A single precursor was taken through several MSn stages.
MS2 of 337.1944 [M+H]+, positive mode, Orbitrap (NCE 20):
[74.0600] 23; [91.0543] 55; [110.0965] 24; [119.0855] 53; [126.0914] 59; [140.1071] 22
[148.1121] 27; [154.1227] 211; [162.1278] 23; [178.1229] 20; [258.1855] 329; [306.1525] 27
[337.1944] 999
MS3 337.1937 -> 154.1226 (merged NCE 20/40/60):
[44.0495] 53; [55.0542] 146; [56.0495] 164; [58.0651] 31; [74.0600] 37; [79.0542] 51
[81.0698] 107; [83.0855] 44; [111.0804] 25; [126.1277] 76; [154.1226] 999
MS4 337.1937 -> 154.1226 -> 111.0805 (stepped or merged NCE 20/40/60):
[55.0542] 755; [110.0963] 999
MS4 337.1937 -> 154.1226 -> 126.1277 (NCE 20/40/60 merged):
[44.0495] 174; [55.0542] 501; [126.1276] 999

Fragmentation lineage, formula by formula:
C18H29N2O2S+ -(C9H13NOS)-> C9H16NO+ -(C2H5N)-> C7H11O+
C18H29N2O2S+ -(C9H13NOS)-> C9H16NO+ -(CO)-> C8H16N+
FORMULA	C18H28N2O2S
SMILES	c1ccccc1C(C)CN1CCOC2(CCS(=O)(=NC)CC2)C1
